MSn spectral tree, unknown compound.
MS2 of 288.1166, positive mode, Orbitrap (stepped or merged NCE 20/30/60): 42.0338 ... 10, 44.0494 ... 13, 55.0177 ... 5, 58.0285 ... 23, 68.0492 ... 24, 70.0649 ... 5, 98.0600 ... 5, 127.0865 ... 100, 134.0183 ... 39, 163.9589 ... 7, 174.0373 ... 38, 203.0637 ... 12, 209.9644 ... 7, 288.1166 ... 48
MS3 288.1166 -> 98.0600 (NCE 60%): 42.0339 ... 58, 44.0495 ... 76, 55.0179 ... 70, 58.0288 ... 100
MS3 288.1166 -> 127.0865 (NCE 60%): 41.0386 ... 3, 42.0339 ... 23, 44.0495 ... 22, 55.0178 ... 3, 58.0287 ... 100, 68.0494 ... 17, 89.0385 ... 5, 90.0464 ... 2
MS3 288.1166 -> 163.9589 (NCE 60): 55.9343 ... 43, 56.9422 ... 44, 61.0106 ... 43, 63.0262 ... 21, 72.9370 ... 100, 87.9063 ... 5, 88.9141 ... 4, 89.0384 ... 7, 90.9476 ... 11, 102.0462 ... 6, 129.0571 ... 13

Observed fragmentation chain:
C15H18N3OS+ -(C10H10N2S)-> C5H8NO+
C15H18N3OS+ -(C9H7NS)-> C6H11N2O+
{"adduct": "[M+H]+", "formula": "C15H17N3OS", "smiles": "C(=O)(NC)C1CN(Cc2nc(-c3ccccc3)cs2)C1"}
